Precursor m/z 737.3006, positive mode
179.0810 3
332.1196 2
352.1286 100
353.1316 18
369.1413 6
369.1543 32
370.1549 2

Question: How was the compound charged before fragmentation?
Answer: [2M+H]+
Question: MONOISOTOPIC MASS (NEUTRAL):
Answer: 368.1460
Question: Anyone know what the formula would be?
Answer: C17H19F3N4O2
Question: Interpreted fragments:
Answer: 179.0810 C9H11N2O2+
Question: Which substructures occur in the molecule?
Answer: amide; primary amine; benzene ring; trifluoromethyl
Question: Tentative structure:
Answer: CCc1n[nH]c(=O)c(C(=O)Nc2cc(CN)cc(C(F)(F)F)c2)c1CC
Question: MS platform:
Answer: Bruker timsTOF Pro 2
Question: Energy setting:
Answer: 40 eV
Question: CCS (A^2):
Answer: 256.4
